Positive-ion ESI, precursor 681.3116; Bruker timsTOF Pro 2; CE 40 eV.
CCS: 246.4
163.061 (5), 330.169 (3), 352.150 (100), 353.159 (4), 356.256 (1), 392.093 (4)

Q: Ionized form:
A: [2M+Na]+
Q: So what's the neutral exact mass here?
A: 329.1600
Q: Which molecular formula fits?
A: C15H19N7O2
Q: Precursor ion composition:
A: C30H38N14NaO4+
Q: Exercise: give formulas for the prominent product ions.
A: 352.150 C15H19N7NaO2+, 163.061 C7H7N4O+
Q: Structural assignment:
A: COC1CN(Cc2cc(-c3cnn(C)c3)no2)CC1c1c[nH]nn1
